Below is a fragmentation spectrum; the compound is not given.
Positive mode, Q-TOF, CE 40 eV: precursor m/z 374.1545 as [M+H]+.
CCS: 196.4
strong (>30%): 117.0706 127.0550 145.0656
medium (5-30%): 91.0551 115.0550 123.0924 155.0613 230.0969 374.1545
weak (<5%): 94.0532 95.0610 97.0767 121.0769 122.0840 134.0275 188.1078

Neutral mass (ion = [M+H]+): 374.1545 - 1.0073 = 373.1472 Da.
Formula: C19H23N3O3S, +3.2 ppm, RDBE 10 (one of 84 candidates at 10 ppm).
Breaking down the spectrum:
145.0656 C10H9O+, loss of C9H15N3O2S
127.0550 C10H7+, loss of C9H17N3O3S
123.0924 C7H11N2+, loss of C12H13NO3S
117.0706 C9H9+, loss of C10H15N3O3S
115.0550 C9H7+, loss of C10H17N3O3S
97.0767 C5H9N2+, loss of C14H15NO3S
91.0551 C7H7+, loss of C12H17N3O3S; benzyl/tropylium
Our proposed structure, CCn1cc(C2CS(=O)(=O)CCN2C(=O)C2CC2c2ccccc2)cn1, matches the formula C19H23N3O3S.
